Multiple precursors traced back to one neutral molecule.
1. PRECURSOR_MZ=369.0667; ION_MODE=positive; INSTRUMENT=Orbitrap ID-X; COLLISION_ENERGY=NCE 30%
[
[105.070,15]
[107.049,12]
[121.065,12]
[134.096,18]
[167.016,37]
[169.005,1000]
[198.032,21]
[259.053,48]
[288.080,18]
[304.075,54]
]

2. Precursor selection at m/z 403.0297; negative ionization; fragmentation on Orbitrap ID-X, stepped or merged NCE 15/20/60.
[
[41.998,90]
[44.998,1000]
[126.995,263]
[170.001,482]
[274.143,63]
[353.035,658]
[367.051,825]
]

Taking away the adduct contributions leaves 368.0594 from 369.0667 as [M+H]+, 368.0603 from 403.0297 as [M+Cl]-.
{"formula": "C16H17ClN2O4S", "fragments": "from the [M+H]+ precursor, 169.005 C8H6ClO2+, 167.016 C8H7O2S+", "class": "Benzene and substituted derivatives / Benzenesulfonamides", "smiles": "COc1ccc(Cl)cc1C(=O)NCCc1ccc(S(N)(=O)=O)cc1"}
